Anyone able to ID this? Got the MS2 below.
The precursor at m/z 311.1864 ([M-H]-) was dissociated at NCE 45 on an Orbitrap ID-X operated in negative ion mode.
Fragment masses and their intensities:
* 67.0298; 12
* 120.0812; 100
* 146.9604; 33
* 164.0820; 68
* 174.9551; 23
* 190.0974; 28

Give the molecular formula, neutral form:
C18H24N4O
Connectivity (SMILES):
c1(N2CCN(c3nc(=O)c(C)c(C)[nH]3)CC2)cc(C)ccc1C
